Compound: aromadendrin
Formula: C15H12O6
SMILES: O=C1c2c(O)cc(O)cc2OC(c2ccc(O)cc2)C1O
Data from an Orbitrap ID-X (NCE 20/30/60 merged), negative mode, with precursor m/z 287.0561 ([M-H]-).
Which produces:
Peak m/z: 41.0029 57.0341 63.0236 65.0028 81.0342 83.0134 107.0134 123.0448 124.0161 125.0239 151.0032 152.0111 177.0552 180.0058 199.0758 201.0548 215.0705 243.0650 259.0598 287.0546
I(rel): 0.06 0.31 0.13 0.17 0.04 0.14 0.06 0.04 0.05 0.89 0.11 0.08 0.07 0.04 0.03 0.11 0.07 0.19 1.00 0.70
ion: [C2HO-] - [C5H3-] - [C5H5O-] - [C6H3O2-] [C7H7O2-] [C6H4O3-] [C6H5O3-] [C7H3O4-] [C7H4O4-] - [C8H4O5-] [C13H11O2-] [C12H9O3-] [C13H11O3-] [C14H11O4-] [C14H11O5-] [C15H11O6-]
